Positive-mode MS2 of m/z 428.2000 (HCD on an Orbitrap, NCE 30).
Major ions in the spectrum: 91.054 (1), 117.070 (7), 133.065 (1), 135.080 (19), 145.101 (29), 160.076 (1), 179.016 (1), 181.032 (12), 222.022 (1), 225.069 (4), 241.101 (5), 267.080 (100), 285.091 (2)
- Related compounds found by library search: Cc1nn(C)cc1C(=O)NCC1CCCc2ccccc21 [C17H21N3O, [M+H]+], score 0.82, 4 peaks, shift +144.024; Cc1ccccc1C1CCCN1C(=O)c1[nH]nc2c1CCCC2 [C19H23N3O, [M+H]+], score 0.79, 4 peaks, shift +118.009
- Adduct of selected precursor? [M+H]+
- Molecular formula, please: C23H29N3O3S
- Any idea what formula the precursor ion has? C23H30N3O3S+
- Key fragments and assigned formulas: 267.080 C12H15N2O3S+, 241.101 C11H17N2O2S+, 225.069 C10H13N2O2S+, 181.032 C9H9O2S+, 145.101 C11H13+, 117.070 C9H9+
- Neutral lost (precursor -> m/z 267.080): C11H15N
- Proposed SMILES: CN(C)S(=O)(=O)c1cccc2c1CCN(C(=O)NCC1(Cc3ccccc3)CC1)C2
